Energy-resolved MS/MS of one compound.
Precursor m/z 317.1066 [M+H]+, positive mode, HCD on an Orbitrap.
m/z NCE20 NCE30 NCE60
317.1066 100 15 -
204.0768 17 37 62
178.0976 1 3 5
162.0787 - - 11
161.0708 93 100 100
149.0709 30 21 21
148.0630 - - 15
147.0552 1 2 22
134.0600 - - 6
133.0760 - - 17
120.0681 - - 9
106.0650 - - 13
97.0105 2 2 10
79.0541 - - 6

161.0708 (C9H9N2O+) becomes the base peak at high energy, while 317.1066 (C15H17N4O2S+) holds that role at low energy.
Which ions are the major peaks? 204.0768 C10H10N3O2+, 162.0787 C9H10N2O+, 161.0708 C9H9N2O+, 149.0709 C8H9N2O+, 148.0630 C8H8N2O+, 147.0552 C8H7N2O+, 133.0760 C8H9N2+, 97.0105 C5H5S+. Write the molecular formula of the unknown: C15H16N4O2S. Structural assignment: Cn1nccc1-c1ccc(CNC(=O)NCc2cccs2)o1.
